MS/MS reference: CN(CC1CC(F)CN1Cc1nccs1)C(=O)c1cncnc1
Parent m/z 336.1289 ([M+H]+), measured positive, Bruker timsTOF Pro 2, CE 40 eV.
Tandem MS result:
80.0499	6	C5H6N+
86.0064	9	C3H4NS+
94.0655	79	C6H8N+
98.0063	56	C4H4NS+
107.0244	57	C5H3N2O+
112.0219	8	C5H6NS+
114.0717	100	C6H9FN+
120.0561	62	C6H6N3+
177.0484	8	C9H9N2S+
199.0704	17	C9H12FN2S+
202.0980	10	C11H12N3O+
208.0884	60	C10H11FN3O+
222.1050	7	C11H16N3S+
224.1197	14	C11H15FN3O+
231.1246	8	C12H15N4O+
251.1308	37	C12H16FN4O+
Ion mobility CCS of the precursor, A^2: 173.6
